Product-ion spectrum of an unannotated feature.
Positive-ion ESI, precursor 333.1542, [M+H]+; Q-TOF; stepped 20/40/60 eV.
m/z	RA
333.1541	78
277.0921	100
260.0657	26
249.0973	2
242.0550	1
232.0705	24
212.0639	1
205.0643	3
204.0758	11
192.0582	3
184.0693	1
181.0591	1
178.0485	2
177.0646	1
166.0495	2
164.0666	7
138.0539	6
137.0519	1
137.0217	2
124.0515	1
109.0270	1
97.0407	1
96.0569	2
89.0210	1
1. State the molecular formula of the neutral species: C14H19F3N4O2
2. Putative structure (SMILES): FC(F)(F)C1CN(c2cncc(OCC(C)C)n2)CC1C(N)=O
